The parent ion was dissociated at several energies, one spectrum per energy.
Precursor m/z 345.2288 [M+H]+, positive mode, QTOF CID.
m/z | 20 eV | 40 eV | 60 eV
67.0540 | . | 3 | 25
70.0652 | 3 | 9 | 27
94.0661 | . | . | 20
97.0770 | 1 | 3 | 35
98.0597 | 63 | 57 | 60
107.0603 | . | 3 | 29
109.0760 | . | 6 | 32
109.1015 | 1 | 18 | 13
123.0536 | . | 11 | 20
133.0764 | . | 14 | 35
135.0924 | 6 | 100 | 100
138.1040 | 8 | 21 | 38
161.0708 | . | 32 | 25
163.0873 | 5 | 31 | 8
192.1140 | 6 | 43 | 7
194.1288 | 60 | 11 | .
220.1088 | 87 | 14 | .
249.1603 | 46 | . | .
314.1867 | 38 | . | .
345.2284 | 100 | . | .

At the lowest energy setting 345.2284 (C19H29N4O2+) is the base peak; at the highest, 135.0924 (C8H11N2+) is.
1. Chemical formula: C19H28N4O2
2. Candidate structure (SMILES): Cc1c(C2C(C(=O)NCCC3=CCCCC3)CC(=O)N2C)cnn1C
